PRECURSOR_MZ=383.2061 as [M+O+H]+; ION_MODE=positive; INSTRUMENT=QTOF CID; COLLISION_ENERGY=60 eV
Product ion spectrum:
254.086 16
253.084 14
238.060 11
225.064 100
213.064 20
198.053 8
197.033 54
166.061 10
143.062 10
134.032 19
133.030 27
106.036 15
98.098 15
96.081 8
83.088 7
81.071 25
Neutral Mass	366.2031
Precursor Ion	C19H26F3N4O+
Fragments	225.064 C11H8F3N2+, 197.033 C9H4F3N2+, 81.071 C6H9+
Formula	C19H25F3N4
Rdbe	8
Groups	tertiary amine, aniline nitrogen, nitrile, benzene ring, piperidine, piperazine, trifluoromethyl
Smiles	c1cc(C(F)(F)F)cc(C#N)c1N1CCN(CC2CCCCN2C)CC1
Name	2-{4-[(1-methylpiperidin-2-yl)methyl]piperazin-1-yl}-5-(trifluoromethyl)benzonitrile
